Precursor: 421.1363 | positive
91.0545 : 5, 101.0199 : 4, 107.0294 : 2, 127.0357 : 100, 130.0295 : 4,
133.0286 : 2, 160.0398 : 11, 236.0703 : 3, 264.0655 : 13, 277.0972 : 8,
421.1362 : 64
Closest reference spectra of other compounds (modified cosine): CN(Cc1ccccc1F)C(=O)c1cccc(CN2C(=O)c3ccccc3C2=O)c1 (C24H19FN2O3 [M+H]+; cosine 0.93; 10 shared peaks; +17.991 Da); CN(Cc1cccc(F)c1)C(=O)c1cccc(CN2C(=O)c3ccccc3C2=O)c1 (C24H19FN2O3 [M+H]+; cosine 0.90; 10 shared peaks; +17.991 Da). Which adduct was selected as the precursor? [M+H]+. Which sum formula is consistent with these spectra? C24H18F2N2O3. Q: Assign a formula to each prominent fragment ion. 277.0972 C17H13N2O2+; 264.0655 C16H10NO3+; 160.0398 C9H6NO2+; 127.0357 C7H5F2+; 91.0545 C7H7+. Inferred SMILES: c1cc(F)c(F)cc1CN(C)C(=O)c1ccc(CN2C(=O)c3ccccc3C2=O)cc1. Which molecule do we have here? N-[(3,4-difluorophenyl)methyl]-4-[(1,3-dioxo-2,3-dihydro-1H-isoindol-2-yl)methyl]-N-methylbenzamide. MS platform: Bruker timsTOF Pro 2. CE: stepped 20/40/60 eV. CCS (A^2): 202.6.
